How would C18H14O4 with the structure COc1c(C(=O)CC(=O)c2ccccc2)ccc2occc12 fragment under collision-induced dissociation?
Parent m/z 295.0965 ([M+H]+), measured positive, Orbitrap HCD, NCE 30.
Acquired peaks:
strong (>30%): 105.0332 [C7H5O+] 175.0389 [C10H7O3+]
weak (<5%): 147.0438 [C9H7O2+]
